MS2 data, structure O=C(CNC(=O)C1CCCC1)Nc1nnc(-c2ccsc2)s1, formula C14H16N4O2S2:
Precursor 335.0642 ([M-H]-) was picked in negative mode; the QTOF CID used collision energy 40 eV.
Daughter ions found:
72.987[5]
98.036[27]
126.968[6]
130.009[3]
152.072[45]
181.985[100]
194.094[38]
239.005[5]
CCS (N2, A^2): 186.7
